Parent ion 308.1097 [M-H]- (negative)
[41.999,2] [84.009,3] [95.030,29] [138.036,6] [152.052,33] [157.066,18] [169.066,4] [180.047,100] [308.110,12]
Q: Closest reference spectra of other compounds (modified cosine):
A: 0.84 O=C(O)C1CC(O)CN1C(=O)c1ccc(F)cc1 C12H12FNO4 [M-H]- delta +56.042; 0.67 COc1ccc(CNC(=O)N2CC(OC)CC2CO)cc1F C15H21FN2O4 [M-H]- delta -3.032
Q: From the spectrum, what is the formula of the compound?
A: C19H16FNO2
Q: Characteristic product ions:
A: 41.999 = cyanate
Q: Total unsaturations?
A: 12
Q: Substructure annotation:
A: amide; alcohol; benzene ring; aryl fluoride
Q: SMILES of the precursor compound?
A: c1cccc2cccc(C(O)CNC(=O)c3cccc(F)c3)c12
Q: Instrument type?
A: Orbitrap ID-X
Q: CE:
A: NCE 30
